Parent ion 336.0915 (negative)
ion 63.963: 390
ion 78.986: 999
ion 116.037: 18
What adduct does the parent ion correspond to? [M-H]-
How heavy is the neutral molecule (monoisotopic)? 337.0984
Possible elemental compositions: C16H19NO5S (+1.1 ppm), C18H21Cl2NO (-3.7 ppm), C14H16ClF4N3 (+5.6 ppm); 74 CHNOPSFCl formulas within 10 ppm
Chemical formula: C16H19NO5S
For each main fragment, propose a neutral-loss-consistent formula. 78.986 CH3O2S-; 63.963 O2S-
Which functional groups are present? amide; sulfone; benzene ring; furan
Structure, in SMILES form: CCOc1ccccc1CNC(=O)c1ccc(CS(C)(=O)=O)o1
Instrument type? Bruker timsTOF Pro 2
Collision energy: 40 eV
Collision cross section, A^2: 181.2
